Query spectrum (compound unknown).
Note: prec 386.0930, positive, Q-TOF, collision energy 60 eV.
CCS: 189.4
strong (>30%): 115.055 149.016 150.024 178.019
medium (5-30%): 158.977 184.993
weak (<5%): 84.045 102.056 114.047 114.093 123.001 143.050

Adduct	[M+H]+
Formula	C18H21Cl2NO4
Smiles	O=C(O)CCN(C(=O)C1CC1c1cc(Cl)cc(Cl)c1)C1CCOCC1
